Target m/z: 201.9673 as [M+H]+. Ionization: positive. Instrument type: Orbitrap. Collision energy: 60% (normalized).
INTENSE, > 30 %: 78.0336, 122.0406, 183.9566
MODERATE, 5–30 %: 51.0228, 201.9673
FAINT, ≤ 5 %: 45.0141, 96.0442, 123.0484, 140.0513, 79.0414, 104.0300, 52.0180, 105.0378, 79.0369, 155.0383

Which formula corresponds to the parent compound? C5H5BBrNO2. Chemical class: Pyridines and derivatives / Halopyridines. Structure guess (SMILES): OB(O)c1ccc(Br)nc1.
